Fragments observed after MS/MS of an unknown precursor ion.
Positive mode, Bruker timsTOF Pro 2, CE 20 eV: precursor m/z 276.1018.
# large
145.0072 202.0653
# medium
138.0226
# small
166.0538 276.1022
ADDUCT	[M+H]+
NEUTRAL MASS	275.0940
PRECURSOR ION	C10H18N3O4S+
FRAGMENTS	202.0653 C7H12N3O2S+; 145.0072 C4H5N2O2S+; 138.0226 C3H8NO3S+
FORMULA	C10H17N3O4S
RDBE	4
GROUPS	ester, sulfonamide, pyrazole
SMILES	CCOC(=O)C(C)N(C)S(=O)(=O)c1cnn(C)c1
